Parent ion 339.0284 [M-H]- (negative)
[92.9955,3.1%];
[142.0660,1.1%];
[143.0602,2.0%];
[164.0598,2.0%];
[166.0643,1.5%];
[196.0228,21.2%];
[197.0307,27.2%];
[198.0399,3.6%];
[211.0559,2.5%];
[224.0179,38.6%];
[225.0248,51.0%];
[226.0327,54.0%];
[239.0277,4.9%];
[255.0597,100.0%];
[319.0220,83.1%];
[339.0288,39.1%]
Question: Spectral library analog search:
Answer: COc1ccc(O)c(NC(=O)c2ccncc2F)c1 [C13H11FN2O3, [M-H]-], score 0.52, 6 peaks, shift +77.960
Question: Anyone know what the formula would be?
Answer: C14H13FN2O3S2
Question: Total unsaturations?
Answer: 9
Question: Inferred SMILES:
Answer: CNS(=O)(=O)c1ccc2c(c1)N(C(=O)c1sccc1F)CC2
Question: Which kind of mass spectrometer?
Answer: Bruker timsTOF Pro 2
Question: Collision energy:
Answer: 20/40/60 eV combined
Question: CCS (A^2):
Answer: 173.0
